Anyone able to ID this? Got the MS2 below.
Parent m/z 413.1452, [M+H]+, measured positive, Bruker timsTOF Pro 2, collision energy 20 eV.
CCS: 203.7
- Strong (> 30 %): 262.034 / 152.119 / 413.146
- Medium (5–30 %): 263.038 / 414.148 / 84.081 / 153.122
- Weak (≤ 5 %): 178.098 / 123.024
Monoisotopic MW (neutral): 412.1369. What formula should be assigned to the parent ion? C21H22FN4O2S+. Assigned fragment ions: 262.034 C13H9FNO2S+, 152.119 C8H14N3+, 84.081 C5H10N+. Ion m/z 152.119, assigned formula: C8H14N3+. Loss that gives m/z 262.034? C8H13N3. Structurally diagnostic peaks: 84.081 = tetrahydropyridinium (piperidine type). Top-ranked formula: C21H21FN4O2S. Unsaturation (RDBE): 13. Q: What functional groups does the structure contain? amide; benzene ring; piperidine; thiophene; imidazole; aryl fluoride. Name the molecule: 3-fluoro-N-{5-[2-(1H-imidazol-2-yl)piperidine-1-carbonyl]-4-methylthiophen-2-yl}benzamide. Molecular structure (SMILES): Cc1cc(NC(=O)c2cccc(F)c2)sc1C(=O)N1CCCCC1c1ncc[nH]1.
